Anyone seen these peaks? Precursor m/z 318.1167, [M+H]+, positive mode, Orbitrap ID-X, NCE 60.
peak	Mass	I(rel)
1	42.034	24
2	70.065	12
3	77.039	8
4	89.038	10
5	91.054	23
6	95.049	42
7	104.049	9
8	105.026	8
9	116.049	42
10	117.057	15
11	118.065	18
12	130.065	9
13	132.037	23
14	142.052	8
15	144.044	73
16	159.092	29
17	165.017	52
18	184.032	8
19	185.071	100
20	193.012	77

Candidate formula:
C15H13F2N5O
SMILES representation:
Cc1nn(-c2ccccc2)cc1C(=O)Nc1cnn(C(F)F)c1
